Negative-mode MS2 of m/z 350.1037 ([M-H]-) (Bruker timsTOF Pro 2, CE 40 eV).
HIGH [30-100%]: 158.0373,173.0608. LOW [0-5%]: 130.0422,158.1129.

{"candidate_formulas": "C20H17NO5 (+0.9 ppm), C16H18F5NS (+8.4 ppm), C8H23ClFN7OS2 (+9.0 ppm); 90 CHNOPSFCl formulas within 10 ppm", "formula": "C20H17NO5", "smiles": "CCc1ccc2oc(C(=O)NCc3ccc4c(c3)OCO4)cc(=O)c2c1", "name": "N-[(1,3-dioxaindan-5-yl)methyl]-6-ethyl-4-oxo-4H-chromene-2-carboxamide"}
